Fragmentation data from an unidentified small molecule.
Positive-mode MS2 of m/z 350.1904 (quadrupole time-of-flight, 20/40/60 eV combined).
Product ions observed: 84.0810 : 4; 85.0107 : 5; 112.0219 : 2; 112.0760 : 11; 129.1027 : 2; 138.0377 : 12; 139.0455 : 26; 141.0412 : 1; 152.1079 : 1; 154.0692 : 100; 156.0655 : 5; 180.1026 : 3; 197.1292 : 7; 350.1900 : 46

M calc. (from [M+H]+): 350.1904 - 1.0073 = 349.1831 Da
10 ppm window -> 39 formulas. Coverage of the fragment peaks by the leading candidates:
C15H28FN3O3S -1.2 ppm, 96%
C18H27N3O2S +2.1 ppm, 96%
C16H32NO3PS -2.7 ppm, 91%
C11H24FN9OS +6.5 ppm, 96%
Rather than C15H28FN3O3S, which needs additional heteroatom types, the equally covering C18H27N3O2S is selected (+2.1 ppm, RDBE 7).
Consistent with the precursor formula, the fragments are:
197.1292 C10H17N2O2+, loss of C8H11NS
180.1026 C10H14NO2+, loss of C8H14N2S
154.0692 C8H12NS+, loss of C10H16N2O2
139.0455 C7H9NS+, loss of C11H19N2O2
138.0377 C7H8NS+, loss of C11H20N2O2
112.0760 C6H10NO+, loss of C12H18N2OS
84.0810 C5H10N+, loss of C13H18N2O2S; tetrahydropyridinium (piperidine type)
These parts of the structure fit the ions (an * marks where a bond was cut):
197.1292 *NC(=O)C1CCN(C(=O)C2CC2)CC1
180.1026 *C(=O)C1CCN(C(=O)C2CC2)CC1
154.0692 *C(C)c1csc(C(C)C)n1
84.0810 *C1CCN(*)CC1
Annotation: CC(C)c1nc(C(C)NC(=O)C2CCN(C(=O)C3CC3)CC2)cs1, C18H27N3O2S
